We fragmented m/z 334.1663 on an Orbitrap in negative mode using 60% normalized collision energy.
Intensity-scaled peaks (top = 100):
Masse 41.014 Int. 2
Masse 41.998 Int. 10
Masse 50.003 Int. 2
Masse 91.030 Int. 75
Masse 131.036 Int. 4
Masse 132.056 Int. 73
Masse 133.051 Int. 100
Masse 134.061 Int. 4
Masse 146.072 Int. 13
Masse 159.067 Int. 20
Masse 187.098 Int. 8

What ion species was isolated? [M-H]-. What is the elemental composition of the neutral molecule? C19H21N5O. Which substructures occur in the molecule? amide; aniline nitrogen; benzene ring; piperidine. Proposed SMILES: Cc1ccc(C(=O)N2CCC(Nc3ncnn4cccc34)CC2)cc1.
